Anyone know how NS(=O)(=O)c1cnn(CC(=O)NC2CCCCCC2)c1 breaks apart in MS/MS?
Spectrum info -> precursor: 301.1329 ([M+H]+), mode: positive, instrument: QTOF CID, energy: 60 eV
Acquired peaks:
79.0304,5 (C4H3N2+)
79.9811,16 (H2NO2S+)
80.0384,9 (C4H4N2+)
81.0459,5 (C4H5N2+)
85.0410,4
96.0563,3 (C4H6N3+)
112.0527,2
130.9920,26 (C3H3N2O2S+)
142.9920,5 (C4H3N2O2S+)
148.0185,2
160.0182,100
188.0125,6 (C5H6N3O3S+)
CCS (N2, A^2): 179.8
